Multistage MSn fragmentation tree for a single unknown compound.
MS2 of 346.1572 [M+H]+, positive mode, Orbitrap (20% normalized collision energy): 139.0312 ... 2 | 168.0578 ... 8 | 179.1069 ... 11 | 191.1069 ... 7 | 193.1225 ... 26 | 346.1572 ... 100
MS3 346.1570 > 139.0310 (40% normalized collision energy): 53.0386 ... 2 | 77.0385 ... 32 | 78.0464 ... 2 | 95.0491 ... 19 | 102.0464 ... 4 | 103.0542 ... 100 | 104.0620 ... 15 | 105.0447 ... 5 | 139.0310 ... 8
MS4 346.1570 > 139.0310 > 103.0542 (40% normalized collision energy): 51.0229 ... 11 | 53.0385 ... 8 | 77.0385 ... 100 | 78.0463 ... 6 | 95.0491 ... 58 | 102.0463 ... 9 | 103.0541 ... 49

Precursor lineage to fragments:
C20H25ClNO2+ -(C12H17NO2)-> C8H8Cl+ -(ClH)-> C8H7+
Molecular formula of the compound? C20H24ClNO2
In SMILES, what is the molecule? COc1cc2c(cc1OC)C(C)N(CCc1ccc(Cl)cc1)CC2
